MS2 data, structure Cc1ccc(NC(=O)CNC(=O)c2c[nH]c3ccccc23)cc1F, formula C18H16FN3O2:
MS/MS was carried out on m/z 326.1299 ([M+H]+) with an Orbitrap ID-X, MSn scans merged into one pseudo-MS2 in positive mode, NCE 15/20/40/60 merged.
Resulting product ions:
Medium	63.023
Large	201.066 [C11H9N2O2+]	144.044 [C9H6NO+]	116.049 [C8H6N+]	89.038 [C7H5+]
